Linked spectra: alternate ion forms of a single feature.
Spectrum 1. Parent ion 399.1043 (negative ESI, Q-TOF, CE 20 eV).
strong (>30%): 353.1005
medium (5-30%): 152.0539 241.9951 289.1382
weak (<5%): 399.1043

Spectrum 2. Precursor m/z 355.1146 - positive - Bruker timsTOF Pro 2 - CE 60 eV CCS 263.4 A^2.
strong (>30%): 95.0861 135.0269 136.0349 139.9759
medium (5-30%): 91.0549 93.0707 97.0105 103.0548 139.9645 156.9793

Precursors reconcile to 354.1061 from 399.1043 as [M+HCOO]-; 354.1073 from 355.1146 as [M+H]+.
{"formula": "C16H22N2O3S2", "fragments": "from the [M+H]+ precursor, 139.9759 C6H4S2+; 136.0349 C8H8S+; 135.0269 C8H7S+; 95.0861 C7H11+; 91.0549 C7H7+", "smiles": "CC1CC(NC(=O)NCC2=CCCCC2)c2ccsc2S1(=O)=O"}
